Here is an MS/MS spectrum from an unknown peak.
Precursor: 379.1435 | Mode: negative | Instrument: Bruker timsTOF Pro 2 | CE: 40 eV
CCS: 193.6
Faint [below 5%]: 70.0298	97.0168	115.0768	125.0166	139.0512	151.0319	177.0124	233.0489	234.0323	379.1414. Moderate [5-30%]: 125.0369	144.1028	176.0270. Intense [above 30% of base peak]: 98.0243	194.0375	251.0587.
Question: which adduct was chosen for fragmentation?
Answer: [M-H]-
Question: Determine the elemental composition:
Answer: C19H25ClN2O4
Question: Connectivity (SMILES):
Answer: C(=O)(O)C(CC)(CC)CNC(=O)C1CC(=O)N(C)C1c1cccc(Cl)c1
